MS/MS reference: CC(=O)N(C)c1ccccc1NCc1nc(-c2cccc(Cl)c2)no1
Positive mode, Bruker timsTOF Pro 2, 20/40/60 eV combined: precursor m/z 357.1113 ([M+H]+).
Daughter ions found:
    Mz:92.0502 | ab:4 | label:C6H6N+
    Mz:93.0571 | ab:3 | label:C6H7N+
    Mz:106.0655 | ab:5 | label:C7H8N+
    Mz:108.0810 | ab:5 | label:C7H10N+
    Mz:118.0654 | ab:9 | label:C8H8N+
    Mz:119.0607 | ab:51 | label:C7H7N2+
    Mz:120.0684 | ab:37 | label:C7H8N2+
    Mz:122.0842 | ab:5 | label:C7H10N2+
    Mz:133.0764 | ab:25 | label:C8H9N2+
    Mz:135.0922 | ab:90 | label:C8H11N2+
    Mz:145.0764 | ab:21 | label:C9H9N2+
    Mz:147.0918 | ab:5 | label:C9H11N2+
    Mz:159.0922 | ab:18 | label:C10H11N2+
    Mz:160.0996 | ab:24 | label:C10H12N2+
    Mz:165.0219 | ab:4 | label:C8H6ClN2+
    Mz:177.1028 | ab:24 | label:C10H13N2O+
    Mz:315.1015 | ab:5 | label:C16H16ClN4O+
    Mz:339.1015 | ab:100 | label:C18H16ClN4O+
